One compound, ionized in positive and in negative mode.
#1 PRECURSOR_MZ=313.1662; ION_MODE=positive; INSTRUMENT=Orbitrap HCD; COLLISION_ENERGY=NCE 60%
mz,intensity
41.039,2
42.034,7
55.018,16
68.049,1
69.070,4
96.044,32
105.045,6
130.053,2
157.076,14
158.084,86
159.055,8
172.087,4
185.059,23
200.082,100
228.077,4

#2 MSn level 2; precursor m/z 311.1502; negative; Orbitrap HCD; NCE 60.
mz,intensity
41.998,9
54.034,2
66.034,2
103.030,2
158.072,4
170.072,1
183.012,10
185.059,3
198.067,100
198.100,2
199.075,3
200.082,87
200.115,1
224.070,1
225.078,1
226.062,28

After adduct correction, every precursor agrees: 312.1589 from 313.1662 as [M+H]+, 312.1575 from 311.1502 as [M-H]-.
Write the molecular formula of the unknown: C17H20N4O2
Which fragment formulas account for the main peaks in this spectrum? from the [M+H]+ precursor, 200.082 C11H10N3O+, 105.045 C6H5N2+, 96.044 C5H6NO+, 55.018 C3H3O+, 42.034 C2H4N+
Tentative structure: Cc1nc(-c2cccnc2)[nH]c(=O)c1CC(=O)NC(C)C1CC1
